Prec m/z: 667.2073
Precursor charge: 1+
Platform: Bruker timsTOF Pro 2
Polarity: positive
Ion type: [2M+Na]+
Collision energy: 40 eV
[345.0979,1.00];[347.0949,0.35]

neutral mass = 322.1084
formula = C16H19ClN2O3
precursor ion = C32H38Cl2N4NaO6+
